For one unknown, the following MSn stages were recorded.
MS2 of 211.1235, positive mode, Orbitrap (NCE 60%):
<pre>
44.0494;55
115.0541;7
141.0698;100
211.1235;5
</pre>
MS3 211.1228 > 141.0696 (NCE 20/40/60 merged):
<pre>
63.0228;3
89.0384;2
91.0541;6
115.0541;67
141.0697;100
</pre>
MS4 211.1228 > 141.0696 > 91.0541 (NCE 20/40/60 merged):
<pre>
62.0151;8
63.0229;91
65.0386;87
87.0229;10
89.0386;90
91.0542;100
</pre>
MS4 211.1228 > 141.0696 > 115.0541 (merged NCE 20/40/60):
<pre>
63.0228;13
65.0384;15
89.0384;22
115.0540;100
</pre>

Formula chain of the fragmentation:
C14H15N2+ -(C3H6N2)-> C11H9+ -(C4H2)-> C7H7+
C14H15N2+ -(C3H6N2)-> C11H9+ -(C2H2)-> C9H7+
Question: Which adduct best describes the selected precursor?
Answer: [M+H]+
Question: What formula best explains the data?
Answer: C14H14N2
Question: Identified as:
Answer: naphazoline
Question: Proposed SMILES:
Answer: c1ccc2c(CC3=NCCN3)cccc2c1
